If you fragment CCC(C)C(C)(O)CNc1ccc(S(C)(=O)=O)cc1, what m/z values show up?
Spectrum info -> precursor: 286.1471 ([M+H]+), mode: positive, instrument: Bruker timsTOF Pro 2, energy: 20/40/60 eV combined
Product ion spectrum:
**ABUNDANT (over 30%)** 105.058 [C7H7N+],184.043 [C8H10NO2S+],268.137 [C14H22NO2S+]
**LESS ABUNDANT (5 to 30%)** 104.050 [C7H6N+],132.081 [C9H10N+],133.089 [C9H11N+],186.040,212.074 [C10H14NO2S+]
CCS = 176.2
